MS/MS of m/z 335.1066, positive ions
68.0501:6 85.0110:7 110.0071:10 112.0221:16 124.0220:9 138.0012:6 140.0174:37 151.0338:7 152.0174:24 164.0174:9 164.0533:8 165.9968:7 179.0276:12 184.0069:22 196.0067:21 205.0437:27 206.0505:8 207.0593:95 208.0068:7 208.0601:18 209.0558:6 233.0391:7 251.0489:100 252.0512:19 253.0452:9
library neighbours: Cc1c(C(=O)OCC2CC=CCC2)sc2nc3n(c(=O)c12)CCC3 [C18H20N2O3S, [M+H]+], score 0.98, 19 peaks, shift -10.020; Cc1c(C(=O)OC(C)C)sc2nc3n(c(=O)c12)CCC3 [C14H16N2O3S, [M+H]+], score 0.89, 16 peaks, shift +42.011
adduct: [M+H]+
neutral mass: 334.0987
formula: C16H18N2O4S
groups: ester; thiophene; pyrimidine
smiles: Cc1c(C(=O)OCC2(C)COC2)sc2nc3n(c(=O)c12)CCC3
instrument: Bruker timsTOF Pro 2
collision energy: 60 eV
ccs: 181.7
